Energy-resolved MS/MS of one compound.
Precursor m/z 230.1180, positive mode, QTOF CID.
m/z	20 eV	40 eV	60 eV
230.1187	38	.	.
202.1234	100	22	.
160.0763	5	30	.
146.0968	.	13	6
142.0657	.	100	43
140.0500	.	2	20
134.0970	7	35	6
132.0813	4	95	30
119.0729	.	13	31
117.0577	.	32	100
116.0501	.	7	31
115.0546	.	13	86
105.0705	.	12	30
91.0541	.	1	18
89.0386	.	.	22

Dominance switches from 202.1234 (C13H16NO+) to 117.0577 (C8H7N+) across the collision energy range.
{"adduct": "[M+H-CH3OH]+", "fragments": "202.1234 C13H16NO+; 160.0763 C10H10NO+; 146.0968 C10H12N+; 142.0657 C10H8N+; 140.0500 C10H6N+; 134.0970 C9H12N+; 132.0813 C9H10N+; 119.0729 C8H9N+", "formula": "C15H19NO3", "smiles": "COC(=O)CCCC(=O)N1CCc2cc(C)ccc21", "name": "methyl 5-(5-methyl-2,3-dihydro-1H-indol-1-yl)-5-oxopentanoate"}
